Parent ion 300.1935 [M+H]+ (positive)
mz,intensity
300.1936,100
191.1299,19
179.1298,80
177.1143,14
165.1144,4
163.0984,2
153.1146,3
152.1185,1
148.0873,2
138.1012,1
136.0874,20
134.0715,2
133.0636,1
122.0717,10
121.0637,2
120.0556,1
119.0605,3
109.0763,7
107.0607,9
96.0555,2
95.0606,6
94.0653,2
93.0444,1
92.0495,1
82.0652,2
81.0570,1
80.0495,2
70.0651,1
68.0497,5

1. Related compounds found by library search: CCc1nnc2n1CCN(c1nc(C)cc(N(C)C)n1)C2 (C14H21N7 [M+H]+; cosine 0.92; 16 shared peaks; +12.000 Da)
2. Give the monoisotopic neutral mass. 299.1858
3. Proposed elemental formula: C15H21N7
4. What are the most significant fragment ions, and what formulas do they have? 191.1299 C10H15N4+; 179.1298 C9H15N4+; 177.1143 C9H13N4+; 165.1144 C8H13N4+; 136.0874 C7H10N3+; 122.0717 C6H8N3+; 107.0607 C6H7N2+; 95.0606 C5H7N2+
5. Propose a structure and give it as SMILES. C1CC1c1nnc2n1CCN(c1nc(C)cc(N(C)C)n1)C2
6. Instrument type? Bruker timsTOF Pro 2
7. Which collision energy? 20/40/60 eV combined
8. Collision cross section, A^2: 174.6
